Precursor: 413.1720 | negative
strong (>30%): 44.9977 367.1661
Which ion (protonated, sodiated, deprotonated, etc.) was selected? [M+HCOO]-. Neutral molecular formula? C21H24N2O4. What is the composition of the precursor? C22H25N2O6-. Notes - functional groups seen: amide, alcohol, methoxy, benzene ring, pyrrolidine. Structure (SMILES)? C1(O)CN(C(=O)c2cc(OC)ccc2-c2ccccc2C)CC1CC(N)=O. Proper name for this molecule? rac-2-[(3R,4S)-4-hydroxy-1-{4-methoxy-2'-methyl-[1,1'-biphenyl]-2-carbonyl}pyrrolidin-3-yl]acetamide. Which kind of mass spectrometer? Orbitrap ID-X. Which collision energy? NCE 20.
